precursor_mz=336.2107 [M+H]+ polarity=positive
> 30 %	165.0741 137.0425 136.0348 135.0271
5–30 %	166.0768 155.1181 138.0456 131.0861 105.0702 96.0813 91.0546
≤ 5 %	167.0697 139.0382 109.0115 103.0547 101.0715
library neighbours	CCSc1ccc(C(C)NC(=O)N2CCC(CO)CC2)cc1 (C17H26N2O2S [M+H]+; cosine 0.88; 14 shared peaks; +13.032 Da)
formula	C18H29N3OS
fragments	165.0741 C10H13S+, 137.0425 C8H9S+, 136.0348 C8H8S+, 135.0271 C8H7S+, 96.0813 C6H10N+
smiles	CCSc1ccccc1C(C)NC1CCN(CC(=O)NC)CC1
name	2-[4-({1-[2-(ethylsulfanyl)phenyl]ethyl}amino)piperidin-1-yl]-N-methylacetamide
instrument	Bruker timsTOF Pro 2
collision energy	40 eV
ccs	179.8
